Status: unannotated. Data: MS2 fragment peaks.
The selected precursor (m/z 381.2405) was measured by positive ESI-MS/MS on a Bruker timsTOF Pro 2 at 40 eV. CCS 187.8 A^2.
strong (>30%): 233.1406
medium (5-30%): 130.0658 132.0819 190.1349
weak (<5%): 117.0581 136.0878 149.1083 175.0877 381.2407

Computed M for [M+H]+: 381.2405 - 1.0073 = 380.2332
Elemental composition C21H28N6O (+2.0 ppm, RDBE 11), picked from 38 formulas within 10 ppm.
Candidate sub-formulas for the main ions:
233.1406 C12H17N4O+, loss of C9H12N2
190.1349 C11H16N3+, loss of C10H13N3O
136.0878 C7H10N3+, loss of C14H19N3O
132.0819 C9H10N+, loss of C12H19N5O
130.0658 C9H8N+, loss of C12H21N5O
Here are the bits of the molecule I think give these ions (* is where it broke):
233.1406 *C(=O)NC1CCN(c2cc(CC)ncn2)CC1
190.1349 *C1CCN(c2cc(CC)ncn2)CC1
132.0819 *CCCC(*)c1ccncc1
130.0658 *CCCC(*)c1ccncc1
Verdict: CCc1cc(N2CCC(NC(=O)N3CCCC3c3ccncc3)CC2)ncn1 (formula C21H28N6O).
